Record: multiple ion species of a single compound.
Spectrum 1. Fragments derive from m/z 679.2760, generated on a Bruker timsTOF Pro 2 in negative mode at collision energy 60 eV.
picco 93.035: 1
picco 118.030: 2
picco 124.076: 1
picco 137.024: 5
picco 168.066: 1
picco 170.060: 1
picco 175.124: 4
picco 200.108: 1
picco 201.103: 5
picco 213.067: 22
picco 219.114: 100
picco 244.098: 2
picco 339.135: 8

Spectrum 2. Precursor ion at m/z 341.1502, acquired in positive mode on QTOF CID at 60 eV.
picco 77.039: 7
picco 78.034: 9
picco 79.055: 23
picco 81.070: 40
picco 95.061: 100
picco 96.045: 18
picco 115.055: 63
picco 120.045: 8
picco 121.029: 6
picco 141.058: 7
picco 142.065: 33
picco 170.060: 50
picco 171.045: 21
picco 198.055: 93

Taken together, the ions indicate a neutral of 340.1416 from 679.2760 as [2M-H]-, 340.1429 from 341.1502 as [M+H]+.
1. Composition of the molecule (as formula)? C19H20N2O4
2. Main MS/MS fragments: from the [M+H]+ precursor, 198.055 C12H8NO2+; 170.060 C11H8NO+; 142.065 C10H8N+; 81.070 C6H9+; 79.055 C6H7+
3. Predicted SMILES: O=C(NC1CCC(C(=O)O)CC1)c1ccccc1Oc1cccnc1
4. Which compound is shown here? 4-[2-(pyridin-3-yloxy)benzamido]cyclohexane-1-carboxylic acid
